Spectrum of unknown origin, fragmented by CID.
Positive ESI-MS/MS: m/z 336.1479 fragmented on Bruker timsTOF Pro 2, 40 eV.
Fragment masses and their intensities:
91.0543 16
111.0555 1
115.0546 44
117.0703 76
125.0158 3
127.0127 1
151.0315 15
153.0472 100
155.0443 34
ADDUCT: [M+H]+
FORMULA: C17H22ClN3O2
SMILES: CCc1cccc(Cl)c1CN1CC(C)OC(c2nnc(C)o2)C1
